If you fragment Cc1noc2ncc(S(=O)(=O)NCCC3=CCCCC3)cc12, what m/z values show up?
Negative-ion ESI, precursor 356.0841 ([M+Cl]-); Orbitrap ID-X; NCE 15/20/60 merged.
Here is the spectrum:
44.9977 (2), 64.0187 (3), 118.0168 (8), 119.0245 (2), 146.0354 (3), 181.9785 (21), 209.9972 (21), 320.1074 (100)
